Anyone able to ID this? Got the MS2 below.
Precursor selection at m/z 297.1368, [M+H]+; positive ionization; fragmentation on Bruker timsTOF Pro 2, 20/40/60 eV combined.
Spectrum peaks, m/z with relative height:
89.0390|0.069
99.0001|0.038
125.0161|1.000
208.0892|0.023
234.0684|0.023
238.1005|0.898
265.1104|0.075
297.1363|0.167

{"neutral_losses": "CH4O (methanol) to 265.1104", "formula": "C15H21ClN2O2", "smiles": "CNC(=O)C1(COC)CCCN1Cc1ccccc1Cl", "name": "1-[(2-chlorophenyl)methyl]-2-(methoxymethyl)-N-methylpyrrolidine-2-carboxamide"}
